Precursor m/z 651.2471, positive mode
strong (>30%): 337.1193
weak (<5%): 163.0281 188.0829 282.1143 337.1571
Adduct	[2M+Na]+
Neutral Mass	314.1291
Formula	C15H15FN6O
Groups	amide; benzene ring; piperidine; imidazole; aryl fluoride
Smiles	O=C(c1cc(F)cc2[nH]cnc12)N1CCCCC1c1nc[nH]n1
Instrument	Bruker timsTOF Pro 2
Collision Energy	60 eV
Ccs	240.9
